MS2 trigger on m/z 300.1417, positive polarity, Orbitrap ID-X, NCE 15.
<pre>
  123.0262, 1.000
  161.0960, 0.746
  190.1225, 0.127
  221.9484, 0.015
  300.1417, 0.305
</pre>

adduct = [M+H-H2O]+
formula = C18H23NO2S
fragments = 190.1225 C12H16NO+, 161.0960 C11H13O+, 123.0262 C7H7S+
groups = amide; alcohol; benzene ring; thiophene
smiles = CC(C)(C)c1ccc(C(=O)NCCC(O)c2cccs2)cc1
